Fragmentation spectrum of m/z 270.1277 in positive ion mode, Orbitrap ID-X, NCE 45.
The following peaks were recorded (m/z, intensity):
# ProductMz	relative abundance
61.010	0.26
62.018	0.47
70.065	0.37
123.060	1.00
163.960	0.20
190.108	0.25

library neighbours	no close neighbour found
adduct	[M]+
neutral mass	270.1281
formula	C15H15FN4
